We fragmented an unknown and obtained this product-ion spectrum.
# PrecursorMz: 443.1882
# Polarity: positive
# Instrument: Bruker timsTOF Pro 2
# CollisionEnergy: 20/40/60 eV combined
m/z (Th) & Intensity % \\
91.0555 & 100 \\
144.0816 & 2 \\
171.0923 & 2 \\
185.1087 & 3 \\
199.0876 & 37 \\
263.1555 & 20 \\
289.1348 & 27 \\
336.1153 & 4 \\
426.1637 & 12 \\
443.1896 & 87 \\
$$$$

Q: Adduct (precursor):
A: [M+H]+
Q: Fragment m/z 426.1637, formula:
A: C26H21FN3O2+
Q: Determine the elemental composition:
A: C26H23FN4O2
Q: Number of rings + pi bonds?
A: 17
Q: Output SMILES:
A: Cc1ccc(-c2nn(Cc3ccccc3)cc2C(=O)Nc2ccc(F)c(C(N)=O)c2)cc1C
Q: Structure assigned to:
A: 1-benzyl-N-(3-carbamoyl-4-fluorophenyl)-3-(3,4-dimethylphenyl)-1H-pyrazole-4-carboxamide
